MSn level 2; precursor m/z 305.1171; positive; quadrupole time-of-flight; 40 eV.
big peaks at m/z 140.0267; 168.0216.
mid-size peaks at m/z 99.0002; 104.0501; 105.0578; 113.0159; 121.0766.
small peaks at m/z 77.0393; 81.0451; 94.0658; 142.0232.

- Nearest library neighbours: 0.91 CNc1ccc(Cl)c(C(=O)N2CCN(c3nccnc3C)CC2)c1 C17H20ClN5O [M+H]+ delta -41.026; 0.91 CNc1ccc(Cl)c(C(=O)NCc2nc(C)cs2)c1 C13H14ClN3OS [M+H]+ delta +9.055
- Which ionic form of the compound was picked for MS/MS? [M+H]+
- Which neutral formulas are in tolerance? C11H18FN4O3P (-0.8 ppm), C15H17ClN4O (+2.4 ppm), C11H23Cl2FN2O2 (-7.4 ppm); 52 CHNOPSFCl formulas within 10 ppm
- what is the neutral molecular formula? C15H17ClN4O
- Which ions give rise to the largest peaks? 168.0216 C8H7ClNO+; 140.0267 C7H7ClN+; 121.0766 C7H9N2+; 113.0159 C6H6Cl+; 105.0578 C7H7N+; 104.0501 C7H6N+; 77.0393 C6H5+
- Molecule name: 4-chloro-N-methyl-3-[2-(1H-pyrazol-5-yl)pyrrolidine-1-carbonyl]aniline
- SMILES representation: CNc1ccc(Cl)c(C(=O)N2CCCC2c2ccn[nH]2)c1
